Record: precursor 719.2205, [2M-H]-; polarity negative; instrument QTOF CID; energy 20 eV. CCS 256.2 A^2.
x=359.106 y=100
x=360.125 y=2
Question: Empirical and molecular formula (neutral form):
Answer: C18H20N2O4S
Question: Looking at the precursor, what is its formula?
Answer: C36H39N4O8S2-
Question: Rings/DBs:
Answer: 10
